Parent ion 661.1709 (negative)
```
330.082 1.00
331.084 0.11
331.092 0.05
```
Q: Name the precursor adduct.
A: [2M-H]-
Q: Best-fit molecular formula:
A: C14H18FNO5S
Q: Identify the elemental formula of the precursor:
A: C28H35F2N2O10S2-
Q: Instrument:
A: Bruker timsTOF Pro 2
Q: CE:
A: 20 eV
Q: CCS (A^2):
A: 235.0
